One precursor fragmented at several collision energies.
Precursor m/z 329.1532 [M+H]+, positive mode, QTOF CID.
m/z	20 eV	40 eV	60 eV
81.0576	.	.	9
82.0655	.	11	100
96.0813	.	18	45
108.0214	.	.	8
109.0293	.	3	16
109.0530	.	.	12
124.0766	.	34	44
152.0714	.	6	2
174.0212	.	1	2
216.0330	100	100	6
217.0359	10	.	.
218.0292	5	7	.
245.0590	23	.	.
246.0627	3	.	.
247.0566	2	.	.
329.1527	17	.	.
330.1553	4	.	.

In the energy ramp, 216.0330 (C8H10NO4S+) starts as the base peak and 82.0655 (C5H8N+) ends as it.
Q: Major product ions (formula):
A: 245.0590 C9H13N2O4S+; 216.0330 C8H10NO4S+; 124.0766 C7H10NO+; 109.0530 C6H7NO+; 109.0293 C6H5O2+; 96.0813 C6H10N+; 82.0655 C5H8N+
Q: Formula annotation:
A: C15H24N2O4S
Q: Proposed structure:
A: Cc1oc(S(=O)(=O)N(C)C)cc1C(=O)N1CC(C)(C)C1(C)C
Q: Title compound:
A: N,N,5-trimethyl-4-(2,2,3,3-tetramethylazetidine-1-carbonyl)furan-2-sulfonamide
